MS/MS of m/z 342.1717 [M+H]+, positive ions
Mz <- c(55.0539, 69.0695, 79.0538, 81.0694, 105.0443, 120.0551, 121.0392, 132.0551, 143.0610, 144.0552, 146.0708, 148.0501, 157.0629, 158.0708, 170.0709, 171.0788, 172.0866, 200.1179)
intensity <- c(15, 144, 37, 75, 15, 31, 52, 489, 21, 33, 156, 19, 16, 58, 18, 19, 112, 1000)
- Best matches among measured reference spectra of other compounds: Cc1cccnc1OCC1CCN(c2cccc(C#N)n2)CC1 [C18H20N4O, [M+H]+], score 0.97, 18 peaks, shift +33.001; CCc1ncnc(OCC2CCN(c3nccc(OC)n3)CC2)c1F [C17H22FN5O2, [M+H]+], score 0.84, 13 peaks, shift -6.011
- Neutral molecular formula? C18H20FN5O
- Proposed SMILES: Cc1nc(C)c(F)c(OCC2CCN(c3cc(C#N)ccn3)CC2)n1
- Which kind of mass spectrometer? Orbitrap ID-X
- Which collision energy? 60% (normalized)
